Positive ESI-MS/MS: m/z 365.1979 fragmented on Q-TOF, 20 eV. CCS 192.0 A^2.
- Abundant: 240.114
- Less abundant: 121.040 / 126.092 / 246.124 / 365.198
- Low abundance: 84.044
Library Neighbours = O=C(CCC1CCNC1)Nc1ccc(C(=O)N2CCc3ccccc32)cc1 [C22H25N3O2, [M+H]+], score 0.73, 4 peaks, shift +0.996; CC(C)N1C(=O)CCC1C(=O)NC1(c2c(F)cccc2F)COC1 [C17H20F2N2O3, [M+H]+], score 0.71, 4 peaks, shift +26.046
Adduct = [M+H]+
Formula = C21H24N4O2
Groups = amide, lactam, benzene ring, pyridine
Smiles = CC(C)N1CC(Nc2ncccc2C(=O)N2CCc3ccccc32)CC1=O
